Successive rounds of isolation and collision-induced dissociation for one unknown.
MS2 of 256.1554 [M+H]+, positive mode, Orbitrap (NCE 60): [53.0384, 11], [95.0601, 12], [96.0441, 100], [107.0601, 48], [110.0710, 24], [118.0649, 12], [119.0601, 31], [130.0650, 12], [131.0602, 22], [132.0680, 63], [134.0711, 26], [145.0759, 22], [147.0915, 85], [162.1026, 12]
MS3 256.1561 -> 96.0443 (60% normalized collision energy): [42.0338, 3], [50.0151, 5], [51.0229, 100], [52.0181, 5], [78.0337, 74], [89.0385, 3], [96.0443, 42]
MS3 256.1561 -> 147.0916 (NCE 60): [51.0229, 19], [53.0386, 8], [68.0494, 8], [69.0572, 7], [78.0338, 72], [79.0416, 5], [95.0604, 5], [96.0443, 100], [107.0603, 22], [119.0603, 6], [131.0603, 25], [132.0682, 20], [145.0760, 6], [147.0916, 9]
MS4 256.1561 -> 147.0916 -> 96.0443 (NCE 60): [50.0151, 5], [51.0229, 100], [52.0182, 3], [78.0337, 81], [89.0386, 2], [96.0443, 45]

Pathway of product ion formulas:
C14H18N5+ -(C5H7N3)-> C9H11N2+
- What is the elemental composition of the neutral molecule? C14H17N5
- Deduced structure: Cc1cc(NC2CCN(c3ccccn3)C2)ncn1
